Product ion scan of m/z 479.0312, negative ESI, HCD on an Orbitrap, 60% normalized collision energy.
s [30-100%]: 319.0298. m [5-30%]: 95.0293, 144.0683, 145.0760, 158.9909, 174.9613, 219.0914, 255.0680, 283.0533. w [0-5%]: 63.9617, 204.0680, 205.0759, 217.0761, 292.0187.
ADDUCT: [M-H]-
FORMULA: C21H18ClFN2O4S2
SMILES: O=S(=O)(Nc1ccc2c(c1)N(S(=O)(=O)c1ccc(F)cc1)CCC2)c1ccccc1Cl
